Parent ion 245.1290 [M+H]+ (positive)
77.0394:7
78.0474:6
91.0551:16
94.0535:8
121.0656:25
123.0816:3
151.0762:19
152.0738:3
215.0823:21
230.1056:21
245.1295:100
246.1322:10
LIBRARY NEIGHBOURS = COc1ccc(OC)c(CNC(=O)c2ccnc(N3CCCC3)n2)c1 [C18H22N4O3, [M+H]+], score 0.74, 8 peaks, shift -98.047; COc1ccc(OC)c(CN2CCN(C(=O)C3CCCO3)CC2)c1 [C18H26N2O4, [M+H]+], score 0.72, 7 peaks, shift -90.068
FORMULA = C14H16N2O2
FRAGMENTS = 230.1056 C13H14N2O2+, 215.0823 C12H11N2O2+, 151.0762 C9H11O2+, 121.0656 C8H9O+, 91.0551 C7H7+
RDBE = 8
NAME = N-[(2,5-dimethoxyphenyl)methyl]pyridin-3-amine
SMILES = COc1ccc(OC)c(CNc2cccnc2)c1
INSTRUMENT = Bruker timsTOF Pro 2
COLLISION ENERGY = 20/40/60 eV combined
CCS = 158.8
